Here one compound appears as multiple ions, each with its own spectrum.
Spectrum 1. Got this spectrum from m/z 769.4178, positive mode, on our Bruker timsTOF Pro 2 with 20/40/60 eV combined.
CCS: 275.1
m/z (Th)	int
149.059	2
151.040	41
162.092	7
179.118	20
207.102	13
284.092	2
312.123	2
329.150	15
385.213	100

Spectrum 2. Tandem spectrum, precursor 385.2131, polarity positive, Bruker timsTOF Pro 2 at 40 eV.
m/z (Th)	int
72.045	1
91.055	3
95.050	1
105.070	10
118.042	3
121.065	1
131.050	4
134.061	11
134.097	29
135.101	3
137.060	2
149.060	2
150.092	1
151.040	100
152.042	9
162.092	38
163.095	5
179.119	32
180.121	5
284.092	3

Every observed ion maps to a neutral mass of 384.2053 from 769.4178 as [2M+H]+, 384.2058 from 385.2131 as [M+H]+.
From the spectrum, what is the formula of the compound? C22H28N2O4. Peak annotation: from the [M+H]+ precursor, 179.119 C10H15N2O+, 162.092 C10H12NO+, 151.040 C8H7O3+, 134.097 C9H12N+, 134.061 C8H8NO+. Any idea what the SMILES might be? COc1ccc(C(=O)NCc2ccc(C(=O)N(C)C)cc2)c(OCC(C)C)c1.
